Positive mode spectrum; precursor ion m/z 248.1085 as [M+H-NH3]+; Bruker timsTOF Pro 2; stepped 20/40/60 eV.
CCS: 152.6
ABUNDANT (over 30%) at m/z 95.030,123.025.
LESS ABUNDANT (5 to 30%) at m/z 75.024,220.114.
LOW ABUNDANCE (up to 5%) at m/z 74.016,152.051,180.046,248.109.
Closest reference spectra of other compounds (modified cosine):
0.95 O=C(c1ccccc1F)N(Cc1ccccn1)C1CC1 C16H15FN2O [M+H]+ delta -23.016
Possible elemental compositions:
C14H17FN2O2 (+1.4 ppm), C11H18F2N2O3 (-2.9 ppm), C13H22ClFO2 (-5.5 ppm); 13 CHNOPSFCl formulas within 10 ppm
Provide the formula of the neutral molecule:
C14H17FN2O2
Ion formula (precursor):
C14H15FNO2+
Give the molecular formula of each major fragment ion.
220.114 C13H15FNO+; 123.025 C7H4FO+; 95.030 C6H4F+
Structure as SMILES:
NC(=O)CN(C(=O)c1ccc(F)cc1)C1CCCC1
